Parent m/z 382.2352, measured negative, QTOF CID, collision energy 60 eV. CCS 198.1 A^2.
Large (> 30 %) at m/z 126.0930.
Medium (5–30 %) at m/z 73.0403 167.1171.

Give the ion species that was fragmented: [M+HCOO]-
Exact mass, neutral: 337.2365
Possible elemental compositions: C18H31N3O3 (+1.4 ppm), C12H32N7O2P (+4.4 ppm), C16H30F3N3O (+8.6 ppm); 16 CHNOPSFCl formulas within 10 ppm
Formula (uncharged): C18H31N3O3
Functional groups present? amide
Proposed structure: C(=O)(CNC(C)=O)NCC1CCC(NC(=O)CC2CCCC2)CC1
